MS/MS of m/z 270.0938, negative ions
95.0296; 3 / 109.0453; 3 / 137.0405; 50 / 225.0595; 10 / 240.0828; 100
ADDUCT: [M-H]-
CANDIDATE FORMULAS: C16H14FNO2 (+0.8 ppm), C9H14FN7S (-1.7 ppm), C10H20Cl2FN3 (-2.8 ppm), C6H15F2N7OS (-5.9 ppm), C16H17NOS (-7.4 ppm); 26 CHNOPSFCl formulas within 10 ppm
FORMULA: C16H14FNO2
NEUTRAL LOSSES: CH2O (formaldehyde) to 240.0828
SMILES: O=C(NC1(c2ccccc2)COC1)c1cccc(F)c1
INSTRUMENT: Bruker timsTOF Pro 2
COLLISION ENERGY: 20 eV
